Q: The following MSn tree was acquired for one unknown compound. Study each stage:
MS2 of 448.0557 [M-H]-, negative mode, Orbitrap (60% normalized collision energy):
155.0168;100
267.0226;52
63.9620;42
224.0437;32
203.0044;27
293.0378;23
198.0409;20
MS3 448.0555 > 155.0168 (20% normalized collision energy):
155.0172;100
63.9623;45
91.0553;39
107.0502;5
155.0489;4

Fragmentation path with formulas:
C18H12F6N3O2S- -(C11H5F6N3)-> C7H7O2S-
FORMULA	C18H13F6N3O2S
SMILES	Cc1ccc(S(=O)(=O)Nc2ccc(-n3nc(C(F)(F)F)cc3C(F)(F)F)cc2)cc1
NAME	Pyr10
